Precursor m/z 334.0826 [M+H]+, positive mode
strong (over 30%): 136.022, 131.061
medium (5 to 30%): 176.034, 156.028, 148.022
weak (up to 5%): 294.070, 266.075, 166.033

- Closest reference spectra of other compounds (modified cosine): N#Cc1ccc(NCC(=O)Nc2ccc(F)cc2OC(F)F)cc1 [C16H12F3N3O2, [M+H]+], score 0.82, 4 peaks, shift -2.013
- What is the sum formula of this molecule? C16H13F2N3OS
- SMILES: N#Cc1cccc(NCC(=O)Nc2ccccc2SC(F)F)c1
- MS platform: Bruker timsTOF Pro 2
- Which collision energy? 20 eV
- Collision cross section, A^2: 180.3
